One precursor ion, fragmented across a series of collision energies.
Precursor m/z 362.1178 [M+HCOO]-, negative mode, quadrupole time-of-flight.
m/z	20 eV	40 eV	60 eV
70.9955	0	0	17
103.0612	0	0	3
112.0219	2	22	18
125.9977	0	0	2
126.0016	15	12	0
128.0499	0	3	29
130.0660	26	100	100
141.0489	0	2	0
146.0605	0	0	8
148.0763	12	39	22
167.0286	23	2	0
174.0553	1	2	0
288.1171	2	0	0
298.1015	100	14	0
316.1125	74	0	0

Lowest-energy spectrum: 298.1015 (C16H16N3OS-) on top. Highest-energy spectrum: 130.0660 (C9H8N-) on top.
Annotate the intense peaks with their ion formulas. 316.1125 C16H18N3O2S-; 298.1015 C16H16N3OS-; 167.0286 C7H7N2OS-; 148.0763 C9H10NO-; 130.0660 C9H8N-; 112.0219 C5H6NS-
Molecular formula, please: C16H19N3O2S
Structure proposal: OC1Cc2ccccc2C1NC(=O)NCc1sc(C)nc1C
